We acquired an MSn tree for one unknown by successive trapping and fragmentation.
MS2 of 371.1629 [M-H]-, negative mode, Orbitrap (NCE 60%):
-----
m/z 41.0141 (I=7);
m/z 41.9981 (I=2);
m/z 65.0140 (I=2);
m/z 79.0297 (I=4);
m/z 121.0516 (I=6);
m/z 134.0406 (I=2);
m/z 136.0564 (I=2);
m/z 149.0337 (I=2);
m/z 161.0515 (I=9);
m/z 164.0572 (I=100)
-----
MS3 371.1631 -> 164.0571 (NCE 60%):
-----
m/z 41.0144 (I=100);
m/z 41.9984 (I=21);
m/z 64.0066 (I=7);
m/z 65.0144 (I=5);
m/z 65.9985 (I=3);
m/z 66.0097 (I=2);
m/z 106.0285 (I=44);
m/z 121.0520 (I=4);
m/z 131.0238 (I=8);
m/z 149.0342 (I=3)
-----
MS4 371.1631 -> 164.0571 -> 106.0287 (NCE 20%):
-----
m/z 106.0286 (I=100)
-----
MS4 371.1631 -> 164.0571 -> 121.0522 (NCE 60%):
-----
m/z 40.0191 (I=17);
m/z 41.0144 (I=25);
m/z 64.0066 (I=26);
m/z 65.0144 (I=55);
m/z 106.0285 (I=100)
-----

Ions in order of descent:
C18H20FN6O2- -(C12H14FNO)-> C6H6N5O- -(C2H4NO)-> C4H2N4-
C18H20FN6O2- -(C12H14FNO)-> C6H6N5O- -(CHNO)-> C5H5N4-
FORMULA: C18H21FN6O2
SMILES: Cn1ncc2c(=O)[nH]c(NCC(c3ccc(F)cc3)N3CCOCC3)nc21
